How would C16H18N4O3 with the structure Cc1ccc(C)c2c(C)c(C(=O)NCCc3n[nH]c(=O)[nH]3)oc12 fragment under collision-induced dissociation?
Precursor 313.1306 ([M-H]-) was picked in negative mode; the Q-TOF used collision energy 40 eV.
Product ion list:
m/e          Abundance
=========================
153.042      999
159.082      501
98.036       222
157.066      126
110.036      123
82.030       44
131.086      23
144.058      23
